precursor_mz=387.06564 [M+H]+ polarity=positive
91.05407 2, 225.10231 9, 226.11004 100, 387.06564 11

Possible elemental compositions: C20H16Cl2N2O2 (-1.3 ppm), C9H22ClF2N4O2PS2 (+1.4 ppm), C14H11ClN10S (+1.6 ppm), C11H22F3O5PS2 (-3.8 ppm); 108 CHNOPSFCl formulas within 5 ppm. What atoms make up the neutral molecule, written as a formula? C20H16Cl2N2O2. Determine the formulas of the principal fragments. 226.11004 C14H14N2O+, 225.10231 C14H13N2O+. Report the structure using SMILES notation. O=C(NCc1ccccn1)c1ccc(COc2cc(Cl)ccc2Cl)cc1. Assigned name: 4-[(2,5-dichlorophenoxy)methyl]-N-(pyridin-2-ylmethyl)benzamide. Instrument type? Orbitrap ID-X. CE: NCE 30%.
